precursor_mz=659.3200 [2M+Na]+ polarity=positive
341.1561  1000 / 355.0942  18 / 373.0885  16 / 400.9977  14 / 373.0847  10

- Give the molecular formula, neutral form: C17H20F2N4
- Instrument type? Bruker timsTOF Pro 2
- Which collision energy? 20/40/60 eV combined
- CCS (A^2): 231.8
